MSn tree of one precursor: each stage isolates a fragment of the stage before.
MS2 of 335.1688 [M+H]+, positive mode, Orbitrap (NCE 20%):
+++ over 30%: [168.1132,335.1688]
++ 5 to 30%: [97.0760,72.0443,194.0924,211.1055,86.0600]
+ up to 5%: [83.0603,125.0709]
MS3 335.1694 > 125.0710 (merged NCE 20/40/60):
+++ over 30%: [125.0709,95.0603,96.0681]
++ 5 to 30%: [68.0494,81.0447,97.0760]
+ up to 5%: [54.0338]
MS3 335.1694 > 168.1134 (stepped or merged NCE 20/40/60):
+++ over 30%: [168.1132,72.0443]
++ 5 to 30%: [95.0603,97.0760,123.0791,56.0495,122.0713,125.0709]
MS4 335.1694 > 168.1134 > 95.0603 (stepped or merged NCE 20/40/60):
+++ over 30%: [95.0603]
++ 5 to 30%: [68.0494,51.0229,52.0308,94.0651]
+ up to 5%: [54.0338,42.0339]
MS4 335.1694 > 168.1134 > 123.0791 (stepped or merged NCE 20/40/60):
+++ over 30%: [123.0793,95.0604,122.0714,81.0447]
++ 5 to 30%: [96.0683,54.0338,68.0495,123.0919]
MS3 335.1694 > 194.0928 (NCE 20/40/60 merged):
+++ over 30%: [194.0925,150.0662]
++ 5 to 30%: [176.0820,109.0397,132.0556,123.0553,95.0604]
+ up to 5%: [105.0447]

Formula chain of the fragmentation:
C14H22F3N4O2+ -(C8H13F3N2O)-> C6H9N2O+
C14H22F3N4O2+ -(C6H8F3NO)-> C8H14N3O+ -(C3H7NO)-> C5H7N2+
C14H22F3N4O2+ -(C6H8F3NO)-> C8H14N3O+ -(C2H5O)-> C6H9N3+
C14H22F3N4O2+ -(C5H10F3N)-> C9H12N3O2+
What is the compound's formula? C14H21F3N4O2. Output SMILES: CC(C)C(NC(=O)N1CCOC(c2ccnn2C)C1)C(F)(F)F.
